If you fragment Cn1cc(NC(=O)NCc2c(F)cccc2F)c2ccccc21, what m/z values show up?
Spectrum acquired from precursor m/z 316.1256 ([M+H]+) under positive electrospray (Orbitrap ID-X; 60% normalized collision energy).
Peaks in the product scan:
79.0538;114 106.0648;396 [C7H8N+] 118.0648;24 [C8H8N+] 120.0804;202 127.0350;999 [C7H5F2+] 130.0649;52 [C9H8N+] 131.0601;74 [C8H7N2+] 131.0726;50 [C9H9N+] 132.0678;665 [C8H8N2+] 145.0757;55 [C9H9N2+] 146.0835;131 [C9H10N2+] 147.0913;899 [C9H11N2+]
